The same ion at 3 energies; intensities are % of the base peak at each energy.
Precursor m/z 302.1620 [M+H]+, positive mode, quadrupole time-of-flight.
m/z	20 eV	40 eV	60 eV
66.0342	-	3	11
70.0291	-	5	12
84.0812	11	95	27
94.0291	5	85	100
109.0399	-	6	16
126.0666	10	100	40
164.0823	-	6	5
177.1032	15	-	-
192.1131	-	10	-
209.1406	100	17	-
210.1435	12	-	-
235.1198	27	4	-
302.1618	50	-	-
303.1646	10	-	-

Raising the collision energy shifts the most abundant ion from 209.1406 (C10H17N4O+) to 94.0291 (C5H4NO+).
Product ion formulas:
235.1198 C11H15N4O2+, 209.1406 C10H17N4O+, 177.1032 C10H13N2O+, 126.0666 C5H8N3O+, 109.0399 C5H5N2O+, 94.0291 C5H4NO+, 84.0812 C5H10N+, 70.0291 C3H4NO+
Suggest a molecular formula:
C15H19N5O2
Best-matching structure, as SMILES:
COc1ccnc(NC2CCN(C(=O)c3ccc[nH]3)CC2)n1
